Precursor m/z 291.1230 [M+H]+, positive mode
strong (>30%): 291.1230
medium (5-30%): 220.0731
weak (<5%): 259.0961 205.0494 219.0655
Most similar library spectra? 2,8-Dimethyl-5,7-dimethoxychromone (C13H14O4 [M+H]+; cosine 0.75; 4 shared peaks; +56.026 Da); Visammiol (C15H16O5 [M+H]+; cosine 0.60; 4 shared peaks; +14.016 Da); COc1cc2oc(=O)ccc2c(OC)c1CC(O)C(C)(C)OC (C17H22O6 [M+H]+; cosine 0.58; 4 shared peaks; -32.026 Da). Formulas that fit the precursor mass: C16H18O5 (+1.0 ppm), C17H22S2 (-2.0 ppm), C13H19FO6 (-2.9 ppm), C11H19ClN4O3 (+4.0 ppm), C9H21ClF2N4S (+4.7 ppm); 17 CHNOPSFCl formulas within 5 ppm. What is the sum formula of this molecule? C16H18O5. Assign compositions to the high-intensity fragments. 220.0731 C12H12O4+. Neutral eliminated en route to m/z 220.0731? C4H7O. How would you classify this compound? Phenylpropanoids and polyketides / Coumarins and derivatives. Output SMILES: o1c(=O)ccc2c(OC)c(CC(O)C(=C)C)c(OC)cc12. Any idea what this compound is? (-)-Toddanol. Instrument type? Orbitrap ID-X. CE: NCE 20.
